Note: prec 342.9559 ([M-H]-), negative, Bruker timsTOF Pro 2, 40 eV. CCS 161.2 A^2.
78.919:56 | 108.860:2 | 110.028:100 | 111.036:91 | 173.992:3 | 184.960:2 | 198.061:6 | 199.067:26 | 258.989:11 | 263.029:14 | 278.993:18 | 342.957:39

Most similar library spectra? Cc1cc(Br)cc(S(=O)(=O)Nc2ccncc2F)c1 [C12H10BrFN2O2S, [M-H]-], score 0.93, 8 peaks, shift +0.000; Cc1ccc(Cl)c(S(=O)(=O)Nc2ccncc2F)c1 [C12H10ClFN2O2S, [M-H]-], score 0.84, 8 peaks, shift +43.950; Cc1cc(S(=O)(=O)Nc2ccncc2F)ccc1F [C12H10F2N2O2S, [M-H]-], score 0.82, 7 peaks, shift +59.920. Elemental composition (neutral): C12H10BrFN2O2S. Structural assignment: Cc1ccc(Br)c(S(=O)(=O)Nc2ccncc2F)c1. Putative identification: 2-bromo-N-(3-fluoropyridin-4-yl)-5-methylbenzene-1-sulfonamide.
